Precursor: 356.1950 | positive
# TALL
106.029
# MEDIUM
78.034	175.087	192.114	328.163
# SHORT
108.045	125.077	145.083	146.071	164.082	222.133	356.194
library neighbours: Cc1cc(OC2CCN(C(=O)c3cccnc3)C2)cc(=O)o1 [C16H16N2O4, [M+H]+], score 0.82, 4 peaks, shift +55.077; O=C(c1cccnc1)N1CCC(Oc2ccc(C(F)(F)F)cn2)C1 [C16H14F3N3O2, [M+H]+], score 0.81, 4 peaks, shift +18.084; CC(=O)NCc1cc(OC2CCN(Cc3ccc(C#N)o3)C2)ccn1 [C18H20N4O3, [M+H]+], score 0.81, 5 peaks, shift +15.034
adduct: [M+H]+
neutral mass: 355.1871
candidate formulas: C15H25F4N3O2 (-1.6 ppm), C18H24F3N3O (+1.6 ppm), C16H21N9O (+2.3 ppm), C13H27F2N5O2S (+6.7 ppm), C17H32Cl2FNO (+9.1 ppm); 43 CHNOPSFCl formulas within 10 ppm
formula: C18H24F3N3O
fragments: 328.163 C16H21F3N3O+; 192.114 C10H14N3O+; 175.087 C10H11N2O+; 106.029 C6H4NO+; 78.034 C5H4N+
smiles: O=C(c1cccnc1)N1CCC(NCC2CCC(C(F)(F)F)CC2)C1
instrument: Bruker timsTOF Pro 2
collision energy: 40 eV
ccs: 187.9
